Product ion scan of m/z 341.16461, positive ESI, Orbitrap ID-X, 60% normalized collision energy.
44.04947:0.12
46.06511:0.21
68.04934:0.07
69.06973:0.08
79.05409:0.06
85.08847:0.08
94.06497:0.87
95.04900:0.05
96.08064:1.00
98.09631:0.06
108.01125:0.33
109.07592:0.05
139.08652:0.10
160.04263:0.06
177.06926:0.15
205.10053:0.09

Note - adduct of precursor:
[M+H]+
Empirical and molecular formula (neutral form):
C15H24N4O3S
Main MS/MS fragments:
177.06926 C6H13N2O2S+; 108.01125 C2H6NO2S+; 96.08064 C6H10N+; 94.06497 C6H8N+; 46.06511 C2H8N+
Which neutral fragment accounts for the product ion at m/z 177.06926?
C9H12N2O
Structure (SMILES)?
c1cccc(NC(=O)NCC2CCN(S(=O)(=O)N(C)C)CC2)c1
